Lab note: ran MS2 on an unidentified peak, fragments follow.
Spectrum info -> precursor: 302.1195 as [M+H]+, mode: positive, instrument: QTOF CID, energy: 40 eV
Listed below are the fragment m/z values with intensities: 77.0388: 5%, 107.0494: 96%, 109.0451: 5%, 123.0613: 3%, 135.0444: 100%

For [M+H]+ the neutral molecule weighs 302.1195 - 1.0073 = 301.1122.
How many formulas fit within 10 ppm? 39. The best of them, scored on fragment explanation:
C14H17F2NO4 -1.1 ppm, 100%
C17H16FNO3 +2.7 ppm, 100%
C10H13F2N7O2 +7.8 ppm, 100%
C12H14F3N5O -9.4 ppm, 100%
Coverage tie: C17H16FNO3 and C14H17F2NO4. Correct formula C17H16FNO3, mass error +2.7 ppm, RDBE 10.
Candidate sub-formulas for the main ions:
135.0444 C8H7O2+, loss of C9H10FNO
123.0613 C8H8F+, loss of C9H9NO3
109.0451 C7H6F+, loss of C10H11NO3; fluorobenzyl
107.0494 C7H7O+, loss of C10H10FNO2
77.0388 C6H5+, loss of C11H12FNO3; phenyl
Give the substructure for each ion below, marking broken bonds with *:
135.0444 *Cc1ccc(C(=O)O)cc1
123.0613 *CCc1ccc(F)cc1
109.0451 *Cc1ccc(F)cc1
107.0494 *C(=O)c1ccc(*)cc1
The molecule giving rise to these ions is O=C(CCc1ccc(F)cc1)NCc1ccc(C(=O)O)cc1 (C17H16FNO3).
